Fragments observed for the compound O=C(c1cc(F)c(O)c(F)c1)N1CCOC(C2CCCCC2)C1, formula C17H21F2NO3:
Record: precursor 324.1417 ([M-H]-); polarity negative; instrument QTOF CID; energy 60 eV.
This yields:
productMz <- c(80.007, 100.014, 108.002, 127.000, 128.008, 142.023, 154.011, 156.002, 157.010, 168.027, 184.022, 198.037, 212.053, 240.048, 324.142)
RelativeIntensity <- c(27, 64, 27, 58, 999, 59, 56, 70, 41, 34, 68, 27, 26, 20, 35)
ion <- c("C5HF-", "C5H2F2-", "C6HFO-", "C6HF2O-", "C6H2F2O-", NA, "C7H2F2NO-", "C7H2F2O2-", "C7H3F2O2-", "C8H4F2NO-", "C8H4F2NO2-", "C9H6F2NO2-", "C10H8F2NO2-", "C11H8F2NO3-", "C17H20F2NO3-")
CCS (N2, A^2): 182.4
